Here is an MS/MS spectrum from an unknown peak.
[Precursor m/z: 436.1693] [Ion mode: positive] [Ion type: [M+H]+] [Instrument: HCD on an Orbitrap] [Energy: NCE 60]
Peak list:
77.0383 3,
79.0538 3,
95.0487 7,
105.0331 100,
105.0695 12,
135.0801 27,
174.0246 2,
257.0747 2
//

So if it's [M+H]+, the molecule itself is 436.1693 - 1.0073 = 435.1620 Da.
Got 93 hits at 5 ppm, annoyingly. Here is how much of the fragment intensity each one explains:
C18H24F3N3O6 +0.7 ppm, 100%
C17H25N9OS2 -0.7 ppm, 100%
C24H25N3O3S +0.8 ppm, 100%
C16H21N9O6 +1.3 ppm, 100%
C13H22FN9O7 -1.4 ppm, 100%
In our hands C24H25N3O3S and C16H21N9O6 covered the product ions equally; we went with C24H25N3O3S (+0.8 ppm, RDBE 14).
Fragment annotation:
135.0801 C9H11O+, loss of C15H15N3O2S
105.0695 C8H9+, loss of C16H17N3O3S
105.0331 C7H5O+, loss of C17H21N3O2S; benzoyl
95.0487 C6H7O+, loss of C18H19N3O2S
77.0383 C6H5+, loss of C18H21N3O3S; phenyl
Putative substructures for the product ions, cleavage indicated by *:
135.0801 *CCc1ccccc1OC
105.0695 *CCc1ccccc1*
105.0331 *C(=O)c1ccccc1
95.0487 *Oc1ccccc1*
Pretty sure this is COc1ccccc1CCNC(=O)C1CCCc2sc(NC(=O)c3ccccc3)nc21 - formula checks out as C24H25N3O3S.
